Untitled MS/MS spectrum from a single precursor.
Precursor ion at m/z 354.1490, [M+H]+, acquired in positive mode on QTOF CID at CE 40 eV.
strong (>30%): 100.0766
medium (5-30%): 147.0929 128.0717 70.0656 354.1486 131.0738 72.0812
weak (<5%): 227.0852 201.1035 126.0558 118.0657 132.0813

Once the [M+H]+ adduct is accounted for, M = 354.1490 - 1.0073 = 353.1417 Da.
10 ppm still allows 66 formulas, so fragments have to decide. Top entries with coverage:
C15H21FN5O2P +0.1 ppm, 100%
C14H17F2N7O2 +1.5 ppm, 100%
C11H18F3N7O3 -1.7 ppm, 100%
C16H23N3O4S +2.3 ppm, 100%
C17H16FN7O +4.8 ppm, 100%
Coverage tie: C16H23N3O4S and C14H17F2N7O2. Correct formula C16H23N3O4S, mass error +2.3 ppm, RDBE 7.
Working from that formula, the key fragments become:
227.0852 C10H15N2O2S+, loss of C6H9NO2
147.0929 C9H11N2+, loss of C7H13NO4S
131.0738 C9H9N+, loss of C7H15N2O4S
128.0717 C6H10NO2+, loss of C10H14N2O2S
100.0766 C5H10NO+, loss of C11H14N2O3S; methylene-morpholinium
72.0812 C4H10N+, loss of C12H14N2O4S
70.0656 C4H8N+, loss of C12H16N2O4S
Interpreted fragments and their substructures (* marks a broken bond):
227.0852 *N1CCN(S(C)(=O)=O)c2ccccc2C1
147.0929 *N1CCN(*)c2ccccc2C1
128.0717 *C(=O)C1CN(C)CCO1
100.0766 *C1CN(C)CCO1
Compound: CN1CCOC(C(=O)N2CCN(S(C)(=O)=O)c3ccccc3C2)C1; Formula: C16H23N3O4S
